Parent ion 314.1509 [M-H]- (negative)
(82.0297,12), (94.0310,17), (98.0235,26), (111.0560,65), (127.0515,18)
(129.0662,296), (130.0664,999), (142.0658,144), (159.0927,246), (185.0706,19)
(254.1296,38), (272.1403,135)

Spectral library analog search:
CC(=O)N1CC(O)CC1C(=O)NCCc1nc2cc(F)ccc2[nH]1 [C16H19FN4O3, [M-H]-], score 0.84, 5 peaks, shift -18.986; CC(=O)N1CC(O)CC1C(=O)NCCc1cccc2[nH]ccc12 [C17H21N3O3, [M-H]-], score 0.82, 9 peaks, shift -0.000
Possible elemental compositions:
C17H21N3O3 (-0.4 ppm), C15H20F3N3O (+7.4 ppm), C9H26ClN7OS (-8.3 ppm); 34 CHNOPSFCl formulas within 10 ppm
Top-ranked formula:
C17H21N3O3
Which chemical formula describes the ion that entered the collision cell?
C17H20N3O3-
Product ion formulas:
272.1403 C15H18N3O2-, 254.1296 C15H16N3O-, 159.0927 C10H11N2-, 142.0658 C10H8N-, 130.0664 C9H8N-, 129.0662 C5H9N2O2-, 111.0560 C5H7N2O-
Structural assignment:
CC(=O)N1CC(O)CC1C(=O)NCCc1cc2ccccc2[nH]1
Which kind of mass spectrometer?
Bruker timsTOF Pro 2
CE:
40 eV
Collision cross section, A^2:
170.7
